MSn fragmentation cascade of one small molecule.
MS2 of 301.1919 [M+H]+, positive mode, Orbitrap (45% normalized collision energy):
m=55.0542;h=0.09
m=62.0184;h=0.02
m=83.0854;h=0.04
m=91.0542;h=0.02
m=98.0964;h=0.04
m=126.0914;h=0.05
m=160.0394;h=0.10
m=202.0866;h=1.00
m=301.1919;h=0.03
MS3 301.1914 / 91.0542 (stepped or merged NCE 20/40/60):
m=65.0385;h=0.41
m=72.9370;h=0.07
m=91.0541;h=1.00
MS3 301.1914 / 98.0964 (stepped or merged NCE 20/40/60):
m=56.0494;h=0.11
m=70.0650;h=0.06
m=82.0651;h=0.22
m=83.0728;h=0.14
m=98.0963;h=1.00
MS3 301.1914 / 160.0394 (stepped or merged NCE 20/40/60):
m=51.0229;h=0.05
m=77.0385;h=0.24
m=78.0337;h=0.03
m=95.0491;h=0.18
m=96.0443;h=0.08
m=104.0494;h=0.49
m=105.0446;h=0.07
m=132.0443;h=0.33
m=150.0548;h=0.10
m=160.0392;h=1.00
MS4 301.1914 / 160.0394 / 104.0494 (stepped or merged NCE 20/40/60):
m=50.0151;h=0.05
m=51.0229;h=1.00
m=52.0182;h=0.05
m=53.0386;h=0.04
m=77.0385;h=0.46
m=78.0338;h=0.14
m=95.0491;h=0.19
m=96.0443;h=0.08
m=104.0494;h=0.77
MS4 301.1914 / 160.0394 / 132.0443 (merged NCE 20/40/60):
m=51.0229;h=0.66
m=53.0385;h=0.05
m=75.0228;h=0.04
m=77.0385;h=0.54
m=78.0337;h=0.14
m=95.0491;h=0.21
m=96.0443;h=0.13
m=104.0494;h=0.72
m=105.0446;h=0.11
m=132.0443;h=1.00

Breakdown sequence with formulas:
C18H25N2O2+, minus C11H18N2O2 gives C7H7+
C18H25N2O2+, minus C12H13NO2 gives C6H12N+
C18H25N2O2+, minus C9H19N gives C9H6NO2+, minus C2O2 gives C7H6N+
C18H25N2O2+, minus C9H19N gives C9H6NO2+, minus CO gives C8H6NO+
Formula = C18H24N2O2
Smiles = CCCN1C(=O)Cc2cc(C(=O)N3CCCCCC3)ccc21
Name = 5-(AZEPANE-1-CARBONYL)-1-PROPYL-2,3-DIHYDRO-1H-INDOL-2-ONE
